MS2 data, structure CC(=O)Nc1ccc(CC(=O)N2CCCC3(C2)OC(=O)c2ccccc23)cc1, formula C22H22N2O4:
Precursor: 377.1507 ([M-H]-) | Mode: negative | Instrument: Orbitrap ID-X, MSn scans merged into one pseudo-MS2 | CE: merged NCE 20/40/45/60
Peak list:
m/z: 52.0191, 103.0427, 131.0376, 146.0610, 147.0684, 148.0761, 158.0972, 164.0715, 174.0557, 202.0867, 333.1599, 377.1504
rel. int.: 5, 16, 30, 7, 9, 9, 100, 4, 50, 28, 5, 74
